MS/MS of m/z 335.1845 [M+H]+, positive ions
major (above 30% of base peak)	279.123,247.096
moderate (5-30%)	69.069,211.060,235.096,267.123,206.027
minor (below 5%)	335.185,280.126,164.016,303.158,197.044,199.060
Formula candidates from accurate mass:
C17H28F2O2S (-1.7 ppm), C12H23FN6O4 (+2.2 ppm), C19H26O5 (-2.4 ppm); 14 CHNOPSFCl formulas within 5 ppm
What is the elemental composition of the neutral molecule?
C19H26O5
Which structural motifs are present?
ester; methoxy; benzene ring
Putative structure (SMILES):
COC(=O)c1c2c(c(OC)c3c1CCC(C)(C)O3)OC(C)(C)CC2
Which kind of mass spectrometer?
Orbitrap ID-X
Energy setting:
NCE 30%
